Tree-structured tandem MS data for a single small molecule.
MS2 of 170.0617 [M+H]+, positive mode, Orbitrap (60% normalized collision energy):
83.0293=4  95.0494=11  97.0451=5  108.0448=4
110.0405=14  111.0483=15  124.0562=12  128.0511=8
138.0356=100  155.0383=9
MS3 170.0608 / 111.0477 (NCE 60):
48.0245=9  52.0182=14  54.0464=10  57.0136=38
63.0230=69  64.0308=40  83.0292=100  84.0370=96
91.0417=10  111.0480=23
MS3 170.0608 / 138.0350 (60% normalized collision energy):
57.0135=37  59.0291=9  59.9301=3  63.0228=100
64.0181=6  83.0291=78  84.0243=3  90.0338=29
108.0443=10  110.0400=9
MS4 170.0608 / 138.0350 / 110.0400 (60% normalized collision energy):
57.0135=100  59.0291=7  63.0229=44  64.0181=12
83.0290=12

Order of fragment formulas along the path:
C8H9FNO2+, minus C2H3O2 gives C6H6FN+
C8H9FNO2+, minus CH4O gives C7H5FNO+, minus CO gives C6H5FN+
Proposed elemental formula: C8H8FNO2. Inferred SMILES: c1(C(=O)O)ccc(NC)c(F)c1.
